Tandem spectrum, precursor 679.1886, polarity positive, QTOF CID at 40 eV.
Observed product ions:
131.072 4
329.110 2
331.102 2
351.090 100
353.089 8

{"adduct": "[2M+Na]+", "neutral_mass": "328.0994", "formula": "C16H16N4O2S", "precursor_ion": "C32H32N8NaO4S2+"}
